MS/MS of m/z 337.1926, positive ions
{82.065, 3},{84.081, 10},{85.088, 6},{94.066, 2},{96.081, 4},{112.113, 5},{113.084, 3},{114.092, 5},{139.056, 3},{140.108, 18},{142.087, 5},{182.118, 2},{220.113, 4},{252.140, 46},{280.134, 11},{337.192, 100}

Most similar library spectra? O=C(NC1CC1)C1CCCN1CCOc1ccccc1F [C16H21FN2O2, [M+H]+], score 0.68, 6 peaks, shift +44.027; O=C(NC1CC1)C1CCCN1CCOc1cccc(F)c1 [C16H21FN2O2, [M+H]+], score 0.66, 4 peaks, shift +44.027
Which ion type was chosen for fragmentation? [M+H]+
What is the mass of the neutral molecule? 336.1849
Formula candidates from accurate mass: C18H25FN2O3 (+1.2 ppm), C16H27F3N2S (+1.8 ppm), C17H30ClFO3 (-4.2 ppm); 30 CHNOPSFCl formulas within 10 ppm
Molecular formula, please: C18H25FN2O3
Report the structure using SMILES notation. O=C(NC1CC1)C(O)C1CCN(CCOc2ccc(F)cc2)CC1
Instrument: Bruker timsTOF Pro 2
Collision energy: stepped 20/40/60 eV
Collision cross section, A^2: 179.9
